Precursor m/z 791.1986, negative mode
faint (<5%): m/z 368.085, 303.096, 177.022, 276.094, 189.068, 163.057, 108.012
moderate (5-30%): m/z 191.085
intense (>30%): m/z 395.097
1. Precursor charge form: [2M-H]-
2. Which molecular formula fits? C17H21ClN4O3S
3. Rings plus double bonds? 9
4. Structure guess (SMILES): CCS(=O)(=O)NC1CCN(C(=O)c2cnn(-c3ccc(Cl)cc3)c2)CC1
5. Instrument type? Bruker timsTOF Pro 2
6. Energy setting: stepped 20/40/60 eV
7. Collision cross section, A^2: 277.4
